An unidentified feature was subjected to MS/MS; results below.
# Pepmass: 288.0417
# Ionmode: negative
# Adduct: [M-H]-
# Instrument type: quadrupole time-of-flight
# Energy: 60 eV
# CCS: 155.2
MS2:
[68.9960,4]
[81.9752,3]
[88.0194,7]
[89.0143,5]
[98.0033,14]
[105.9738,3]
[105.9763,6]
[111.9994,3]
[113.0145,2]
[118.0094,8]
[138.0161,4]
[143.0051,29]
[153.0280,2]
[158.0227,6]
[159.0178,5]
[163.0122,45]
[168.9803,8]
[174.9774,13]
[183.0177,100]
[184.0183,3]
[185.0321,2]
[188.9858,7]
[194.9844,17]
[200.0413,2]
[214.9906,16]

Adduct [M-H]- -> M = 288.0417 + 1.0073 = 289.0490 Da
51 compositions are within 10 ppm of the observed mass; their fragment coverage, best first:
C11H10F3N3OS -2.4 ppm, 98%
C8H9ClFN7O2 -0.2 ppm, 94%
C8H11N5O5S +3.1 ppm, 89%
C8H12ClN7OS -7.9 ppm, 89%
C8H11F4N3O2S -6.3 ppm, 87%
A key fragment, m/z 68.9960, matches CF3- derived from C11H10F3N3OS and has no counterpart in C8H9ClFN7O2.
Since C11H10F3N3OS explains more fragment intensity than any rival, it was chosen (-2.4 ppm, RDBE 7).
Reading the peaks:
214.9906 C8H2F3N2S-, loss of C3H7NO
188.9858 C7H2F3NS-, loss of C4H7N2O
183.0177 C8H2F3N2-, loss of C3H7NOS
168.9803 C7HF2NS-, loss of C4H8FN2O
158.0227 C7H3F3N-, loss of C4H6N2OS
98.0033 C7N-, loss of C4H9F3N2OS
68.9960 CF3-, loss of C10H9N3OS
Solution: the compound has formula C11H10F3N3OS and SMILES Cc1cc(C(F)(F)F)c(C#N)c(SC(C)C(N)=O)n1.
